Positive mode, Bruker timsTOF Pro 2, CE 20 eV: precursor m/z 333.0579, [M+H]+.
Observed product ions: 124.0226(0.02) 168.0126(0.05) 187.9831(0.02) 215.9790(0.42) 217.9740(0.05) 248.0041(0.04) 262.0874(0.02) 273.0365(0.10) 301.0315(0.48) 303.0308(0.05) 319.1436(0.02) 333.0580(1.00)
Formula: C12H16N2O5S2
Smiles: COC(=O)CSc1ccc(S(=O)(=O)N2CCOCC2)cn1
Name: methyl 2-{[5-(morpholine-4-sulfonyl)pyridin-2-yl]sulfanyl}acetate
